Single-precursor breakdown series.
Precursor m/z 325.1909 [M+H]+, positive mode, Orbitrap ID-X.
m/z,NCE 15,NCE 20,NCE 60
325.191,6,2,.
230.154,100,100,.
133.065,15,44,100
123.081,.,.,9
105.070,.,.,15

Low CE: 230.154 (C15H20NO+) most intense. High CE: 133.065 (C9H9O+) most intense.
fragments: 230.154 C15H20NO+; 133.065 C9H9O+; 105.070 C8H9+
formula: C20H24N2O2
smiles: Cc1ccc(C)c(C(=O)N2CCCC(COc3ccncc3)C2)c1
